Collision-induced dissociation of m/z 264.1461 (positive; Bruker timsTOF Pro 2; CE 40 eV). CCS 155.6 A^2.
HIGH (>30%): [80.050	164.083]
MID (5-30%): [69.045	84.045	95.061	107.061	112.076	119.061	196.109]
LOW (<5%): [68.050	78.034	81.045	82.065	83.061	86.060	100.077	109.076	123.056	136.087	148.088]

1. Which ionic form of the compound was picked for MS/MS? [M+H]+
2. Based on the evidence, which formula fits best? C12H17N5O2
3. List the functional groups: methoxy, tertiary amine, pyrrolidine, imidazole
4. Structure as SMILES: COC1CC(c2ncc[nH]2)N(Cc2nc(C)no2)C1
